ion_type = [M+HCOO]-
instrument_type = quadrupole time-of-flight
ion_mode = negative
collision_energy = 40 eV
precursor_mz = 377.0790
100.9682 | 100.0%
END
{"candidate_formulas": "C14H15F3N2O2S (+0.5 ppm), C9H18F2N4O3S2 (+5.9 ppm), C10H18ClFN2O7 (+6.4 ppm); 93 CHNOPSFCl formulas within 10 ppm", "formula": "C14H15F3N2O2S", "fragments": "100.9682 CF3S-", "smiles": "O=C(NCCSC(F)(F)F)c1cccc(N2CCCC2=O)c1"}
